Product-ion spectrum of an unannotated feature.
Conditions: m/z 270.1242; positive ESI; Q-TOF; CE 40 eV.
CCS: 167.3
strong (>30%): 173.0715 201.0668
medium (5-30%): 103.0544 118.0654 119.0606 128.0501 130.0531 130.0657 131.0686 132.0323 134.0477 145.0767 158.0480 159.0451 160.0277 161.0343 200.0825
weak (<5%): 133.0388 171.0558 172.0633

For [M+H]+ the neutral molecule weighs 270.1242 - 1.0073 = 269.1169.
Only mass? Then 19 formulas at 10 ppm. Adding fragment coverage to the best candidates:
C7H17ClFN7O +0.8 ppm, 79%
C15H15N3O2 +1.8 ppm, 99%
C7H19N5O4S +4.3 ppm, 69%
C10H16ClN7 +5.0 ppm, 89%
C8H12FN9O +7.6 ppm, 68%
Formula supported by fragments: C15H15N3O2, +1.8 ppm, RDBE 10.
Can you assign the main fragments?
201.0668 C11H9N2O2+, loss of C4H7N
173.0715 C10H9N2O+, loss of C5H7NO
160.0277 C8H4N2O2+, loss of C7H12N
158.0480 C9H6N2O+, loss of C6H10NO
145.0767 C9H9N2+, loss of C6H7NO2
130.0531 C8H6N2+, loss of C7H10NO2
119.0606 C7H7N2+, loss of C8H9NO2
Substructures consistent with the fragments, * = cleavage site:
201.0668 *C(=O)c1ccc2[nH]c(=O)n(C3CC3)c2c1
173.0715 *c1ccc2[nH]c(=O)n(C3CC3)c2c1
160.0277 *C(=O)c1ccc2[nH]c(=O)n(*)c2c1
This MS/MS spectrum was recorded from CC#CCNC(=O)c1ccc2[nH]c(=O)n(C3CC3)c2c1, which has the formula C15H15N3O2.
